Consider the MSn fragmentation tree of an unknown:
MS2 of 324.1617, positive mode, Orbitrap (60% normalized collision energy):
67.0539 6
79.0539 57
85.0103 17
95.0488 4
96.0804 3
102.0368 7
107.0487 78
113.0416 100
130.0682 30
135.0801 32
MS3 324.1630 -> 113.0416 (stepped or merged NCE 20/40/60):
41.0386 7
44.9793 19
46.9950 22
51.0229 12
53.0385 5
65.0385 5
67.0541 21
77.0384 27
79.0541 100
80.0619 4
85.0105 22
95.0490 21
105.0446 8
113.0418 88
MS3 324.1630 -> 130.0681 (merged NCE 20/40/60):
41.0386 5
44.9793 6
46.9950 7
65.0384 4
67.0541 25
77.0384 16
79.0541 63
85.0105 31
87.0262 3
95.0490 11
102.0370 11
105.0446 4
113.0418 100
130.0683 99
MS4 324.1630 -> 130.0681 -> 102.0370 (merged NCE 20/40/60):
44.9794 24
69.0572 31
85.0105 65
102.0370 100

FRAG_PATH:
C17H26NO3S+ -(C11H17NO3)-> C6H9S+
C17H26NO3S+ -(C11H14O3)-> C6H12NS+ -(C2H4)-> C4H8NS+
Which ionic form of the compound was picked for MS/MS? [M+H]+. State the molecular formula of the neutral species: C17H25NO3S. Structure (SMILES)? CCOc1ccc(CC(=O)NCC2(OC)CCSCC2)cc1.
